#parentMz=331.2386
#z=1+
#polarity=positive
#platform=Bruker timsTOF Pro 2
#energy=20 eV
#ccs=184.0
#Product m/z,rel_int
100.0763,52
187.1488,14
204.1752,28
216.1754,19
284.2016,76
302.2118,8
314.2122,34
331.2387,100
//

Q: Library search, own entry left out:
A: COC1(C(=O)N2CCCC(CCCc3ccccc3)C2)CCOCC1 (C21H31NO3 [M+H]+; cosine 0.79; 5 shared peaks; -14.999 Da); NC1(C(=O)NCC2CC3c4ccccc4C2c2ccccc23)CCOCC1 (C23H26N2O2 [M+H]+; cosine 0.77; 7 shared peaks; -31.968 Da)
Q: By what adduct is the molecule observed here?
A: [M+H]+
Q: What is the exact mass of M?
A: 330.2307
Q: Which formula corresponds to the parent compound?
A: C20H30N2O2
Q: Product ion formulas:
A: 314.2122 C20H28NO2+; 302.2118 C19H28NO2+; 284.2016 C19H26NO+; 216.1754 C15H22N+; 204.1752 C14H22N+; 187.1488 C14H19+; 100.0763 C5H10NO+
Q: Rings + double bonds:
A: 7
Q: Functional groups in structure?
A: amide; primary amine; benzene ring
Q: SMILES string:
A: C1CCCCC1c1ccc(CCNC(=O)C2(N)CCOCC2)cc1
